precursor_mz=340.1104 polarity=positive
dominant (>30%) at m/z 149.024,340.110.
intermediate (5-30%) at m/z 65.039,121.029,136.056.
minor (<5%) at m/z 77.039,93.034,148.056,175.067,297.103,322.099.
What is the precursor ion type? [M+H]+
Formula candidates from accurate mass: C20H18ClNO2 (+1.5 ppm), C9H19FN7O2PS (-3.3 ppm), C18H14FN3O3 (+3.6 ppm), C15H15F6NO (-7.8 ppm); 74 CHNOPSFCl formulas within 10 ppm
What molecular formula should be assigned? C18H14FN3O3
Product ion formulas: 149.024 C8H5O3+; 121.029 C7H5O2+; 65.039 C5H5+
Detected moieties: amide, benzene ring, pyrazole, aryl fluoride
Output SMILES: Cc1c(NC(=O)c2cccc3c2OCO3)cnn1-c1ccccc1F
Instrument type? Bruker timsTOF Pro 2
CE: stepped 20/40/60 eV
CCS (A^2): 179.8
